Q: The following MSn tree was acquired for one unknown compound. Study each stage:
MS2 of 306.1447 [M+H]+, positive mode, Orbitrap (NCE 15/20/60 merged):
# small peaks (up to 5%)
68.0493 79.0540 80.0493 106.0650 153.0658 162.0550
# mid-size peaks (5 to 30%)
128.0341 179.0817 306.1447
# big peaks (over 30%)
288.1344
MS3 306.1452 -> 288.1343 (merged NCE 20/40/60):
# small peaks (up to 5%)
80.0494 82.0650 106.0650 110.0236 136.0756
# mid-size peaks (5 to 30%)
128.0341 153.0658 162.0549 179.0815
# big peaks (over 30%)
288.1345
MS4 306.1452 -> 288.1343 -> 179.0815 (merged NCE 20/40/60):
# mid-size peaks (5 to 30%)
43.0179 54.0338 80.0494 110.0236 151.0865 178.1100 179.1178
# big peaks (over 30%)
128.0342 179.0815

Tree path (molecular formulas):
C15H20N3O4+ -(H2O)-> C15H18N3O3+ -(C6H7NO)-> C9H11N2O2+
formula: C15H19N3O4
smiles: C(=O)(c1cc(C)on1)N1CCN(CC(O)c2ccco2)CC1
